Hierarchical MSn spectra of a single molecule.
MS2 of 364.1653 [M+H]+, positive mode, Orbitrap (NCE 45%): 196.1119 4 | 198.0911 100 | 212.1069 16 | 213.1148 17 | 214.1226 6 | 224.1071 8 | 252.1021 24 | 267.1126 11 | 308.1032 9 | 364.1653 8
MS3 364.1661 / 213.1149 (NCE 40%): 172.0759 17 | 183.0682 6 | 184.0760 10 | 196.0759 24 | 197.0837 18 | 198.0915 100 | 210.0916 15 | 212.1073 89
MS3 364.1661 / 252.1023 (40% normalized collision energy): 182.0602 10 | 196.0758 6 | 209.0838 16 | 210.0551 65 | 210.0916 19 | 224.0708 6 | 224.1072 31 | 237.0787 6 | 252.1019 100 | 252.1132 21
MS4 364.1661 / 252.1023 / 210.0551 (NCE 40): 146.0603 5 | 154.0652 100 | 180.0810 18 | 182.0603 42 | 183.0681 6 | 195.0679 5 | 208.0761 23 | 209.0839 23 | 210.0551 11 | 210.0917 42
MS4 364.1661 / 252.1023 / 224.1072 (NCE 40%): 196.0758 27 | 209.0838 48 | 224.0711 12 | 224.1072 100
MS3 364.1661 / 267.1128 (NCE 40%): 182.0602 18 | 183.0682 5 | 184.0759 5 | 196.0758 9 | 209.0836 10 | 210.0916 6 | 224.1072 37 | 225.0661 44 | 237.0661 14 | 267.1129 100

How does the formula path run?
C21H22N3O3+, minus C7H7N2O2 gives C14H15NO+
C21H22N3O3+, minus C5H8N2O gives C16H14NO2+, minus C3H6 gives C13H8NO2+
C21H22N3O3+, minus C5H8N2O gives C16H14NO2+, minus CO gives C15H14NO+
C21H22N3O3+, minus C5H7NO gives C16H15N2O2+
FORMULA	C21H21N3O3
CLASS	Organoheterocyclic compounds / Piperazinoazepines
NP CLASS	Alkaloids / Anthranilic acid alkaloids
SMILES	CC1(C)C=CN2C(=O)C3=CCCN3C(=O)C2CC12Nc1ccccc1C2=O
NAME	Austamide
